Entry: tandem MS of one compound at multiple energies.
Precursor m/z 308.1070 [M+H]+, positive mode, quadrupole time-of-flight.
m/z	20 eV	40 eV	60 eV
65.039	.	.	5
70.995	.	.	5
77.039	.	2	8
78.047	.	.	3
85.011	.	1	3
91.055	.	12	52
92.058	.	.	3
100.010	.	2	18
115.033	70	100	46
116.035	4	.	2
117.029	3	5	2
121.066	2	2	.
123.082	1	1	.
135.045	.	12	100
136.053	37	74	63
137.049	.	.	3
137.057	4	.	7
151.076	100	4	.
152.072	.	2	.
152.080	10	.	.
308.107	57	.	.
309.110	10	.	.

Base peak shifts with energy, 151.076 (C9H11O2+) first, then 135.045 (C8H7O2+) at the top of the ramp.
1. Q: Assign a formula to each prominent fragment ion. 151.076 C9H11O2+, 135.045 C8H7O2+, 115.033 C4H7N2S+, 100.010 C3H4N2S+, 91.055 C7H7+
2. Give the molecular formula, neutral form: C14H17N3O3S
3. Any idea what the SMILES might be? CCc1nnsc1C(=O)NCc1cccc(OC)c1OC
